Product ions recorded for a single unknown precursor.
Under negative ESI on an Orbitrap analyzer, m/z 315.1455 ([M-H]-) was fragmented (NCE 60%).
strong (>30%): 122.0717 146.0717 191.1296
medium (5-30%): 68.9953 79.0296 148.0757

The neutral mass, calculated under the [M-H]- assumption, is 315.1455 + 1.0073 = 316.1528 Da.
Against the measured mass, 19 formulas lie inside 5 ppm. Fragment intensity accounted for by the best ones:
C11H21ClN8O +0.3 ppm, 95%
C10H21N8O2P +0.8 ppm, 95%
C14H22F2N4S -1.7 ppm, 91%
C16H20N4O3 -2.4 ppm, 95%
C9H17FN10O2 +2.5 ppm, 95%
Parsimony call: C16H20N4O3 (-2.4 ppm, RDBE 9) beats C11H21ClN8O, which covers the fragments equally but needs more heteroatom kinds.
Candidate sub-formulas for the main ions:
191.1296 C10H15N4-, loss of C6H4O3
146.0717 C8H8N3-, loss of C8H11NO3
Bond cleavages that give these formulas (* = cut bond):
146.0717 *c1cnc2c(c1)c(C)nn2C
Compound: 2-(1-{1,3-dimethyl-1H-pyrazolo[3,4-b]pyridine-5-carbonyl}piperidin-3-yl)acetic acid. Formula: C16H20N4O3. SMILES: Cc1nn(C)c2ncc(C(=O)N3CCCC(CC(=O)O)C3)cc12.
